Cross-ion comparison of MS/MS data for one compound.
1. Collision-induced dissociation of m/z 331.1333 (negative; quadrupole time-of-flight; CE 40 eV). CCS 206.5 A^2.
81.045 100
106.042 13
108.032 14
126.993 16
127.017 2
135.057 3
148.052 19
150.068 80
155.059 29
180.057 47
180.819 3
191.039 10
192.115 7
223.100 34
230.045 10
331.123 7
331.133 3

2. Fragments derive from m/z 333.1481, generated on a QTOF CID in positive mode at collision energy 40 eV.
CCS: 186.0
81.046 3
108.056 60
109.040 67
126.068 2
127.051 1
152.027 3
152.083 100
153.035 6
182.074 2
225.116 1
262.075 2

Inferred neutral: 332.1406 from 331.1333 as [M-H]-, 332.1408 from 333.1481 as [M+H]+
1. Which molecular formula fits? C17H21ClN4O
2. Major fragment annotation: from the [M+H]+ precursor, 152.083 C7H10N3O+; 109.040 C5H5N2O+; 108.056 C5H6N3+
3. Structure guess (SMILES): Cc1nc(C(=O)N2CCN(c3ccc(Cl)cc3)CC2(C)C)c[nH]1
4. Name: 4-(4-chlorophenyl)-2,2-dimethyl-1-(2-methyl-1H-imidazole-4-carbonyl)piperazine
